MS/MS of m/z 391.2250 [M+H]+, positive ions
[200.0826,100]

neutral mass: 390.2168
candidate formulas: C22H26N6O (+2.3 ppm), C18H31F5O3 (-4.1 ppm), C16H31FN6O2S (-9.2 ppm); 61 CHNOPSFCl formulas within 10 ppm
formula: C22H26N6O
fragments: 200.0826 C11H10N3O+
smiles: Cc1cc(C(=O)NC2CCN(Cc3ccccn3)CC2)c(C)n1-c1cnccn1
instrument: Bruker timsTOF Pro 2
collision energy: 40 eV
ccs: 199.8
